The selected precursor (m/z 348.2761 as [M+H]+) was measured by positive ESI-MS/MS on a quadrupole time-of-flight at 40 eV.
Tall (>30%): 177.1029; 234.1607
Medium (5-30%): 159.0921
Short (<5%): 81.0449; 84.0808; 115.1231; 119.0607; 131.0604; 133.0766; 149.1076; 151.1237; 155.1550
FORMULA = C19H33N5O
PRECURSOR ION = C19H34N5O+
FRAGMENTS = 234.1607 C13H20N3O+; 177.1029 C10H13N2O+; 159.0921 C10H11N2+; 155.1550 C9H19N2+; 115.1231 C6H15N2+
GROUPS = amide, tertiary amine, piperazine, pyrazole
SMILES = CCN1CCN(C(C)CNC(=O)c2c[nH]nc2C2CCCCC2)CC1
